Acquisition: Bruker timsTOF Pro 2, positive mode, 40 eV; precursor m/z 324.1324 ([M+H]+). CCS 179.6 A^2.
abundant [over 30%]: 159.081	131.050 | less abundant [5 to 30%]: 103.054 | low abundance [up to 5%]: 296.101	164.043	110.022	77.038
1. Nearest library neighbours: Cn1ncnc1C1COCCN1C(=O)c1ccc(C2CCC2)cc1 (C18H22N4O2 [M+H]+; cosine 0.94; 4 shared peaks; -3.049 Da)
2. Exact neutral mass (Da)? 323.1245
3. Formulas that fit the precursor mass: C11H22FN5OS2 (+0.4 ppm), C13H17F4N3O2 (-1.8 ppm), C16H16F3N3O (+1.8 ppm), C14H21N5S2 (+4.0 ppm), C12H23FN3O2PS (+5.8 ppm); 42 CHNOPSFCl formulas within 10 ppm
4. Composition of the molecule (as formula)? C16H16F3N3O
5. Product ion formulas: 159.081 C11H11O+; 131.050 C9H7O+; 103.054 C8H7+
6. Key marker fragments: 77.038 = phenyl
7. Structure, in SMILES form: O=C(Nc1cnn(CC(F)(F)F)c1)c1ccc(C2CCC2)cc1
